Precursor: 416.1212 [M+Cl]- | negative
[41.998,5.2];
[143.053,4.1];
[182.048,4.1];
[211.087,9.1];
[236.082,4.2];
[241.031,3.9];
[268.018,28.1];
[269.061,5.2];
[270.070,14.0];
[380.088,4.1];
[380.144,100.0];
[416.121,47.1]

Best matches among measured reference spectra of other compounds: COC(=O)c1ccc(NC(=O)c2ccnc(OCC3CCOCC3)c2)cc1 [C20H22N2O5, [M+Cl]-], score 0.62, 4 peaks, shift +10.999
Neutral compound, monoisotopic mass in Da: 381.1511
Candidate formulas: C21H20F5N (+0.5 ppm), C21H23N3O2S (+1.8 ppm), C17H23N3O7 (-4.7 ppm); 47 CHNOPSFCl formulas within 5 ppm
What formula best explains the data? C21H23N3O2S
Identify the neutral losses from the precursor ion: ClH (hydrogen chloride) to 380.144
Indicative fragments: 41.998 = cyanate
Double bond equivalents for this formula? 12
Canonical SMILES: c1(NC(=O)C2CCCCC2)ccc2c(c1)Sc1ncccc1C(=O)N2CC
Give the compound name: N-(6-ETHYL-5-OXO-5,6-DIHYDROPYRIDO[2,3-B][1,5]BENZOTHIAZEPIN-9-YL)CYCLOHEXANECARBOXAMIDE
Which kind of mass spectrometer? Orbitrap ID-X
Collision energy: merged NCE 15/20/60
